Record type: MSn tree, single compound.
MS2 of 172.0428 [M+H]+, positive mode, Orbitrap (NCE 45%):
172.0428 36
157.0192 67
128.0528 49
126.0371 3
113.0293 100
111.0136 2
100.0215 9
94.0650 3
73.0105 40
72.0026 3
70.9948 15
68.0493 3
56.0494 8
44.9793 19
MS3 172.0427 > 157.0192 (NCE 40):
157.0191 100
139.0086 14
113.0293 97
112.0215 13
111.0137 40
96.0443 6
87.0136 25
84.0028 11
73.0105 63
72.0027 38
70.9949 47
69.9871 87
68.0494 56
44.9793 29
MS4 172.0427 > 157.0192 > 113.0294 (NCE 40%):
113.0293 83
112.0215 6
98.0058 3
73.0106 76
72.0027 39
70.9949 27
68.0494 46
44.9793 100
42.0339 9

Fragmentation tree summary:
C7H10NO2S+ -(CH3)-> C6H7NO2S+ -(CO2)-> C5H7NS+
Neutral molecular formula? C7H9NO2S
Structural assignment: O=C(O)c1sc(CC)nc1C
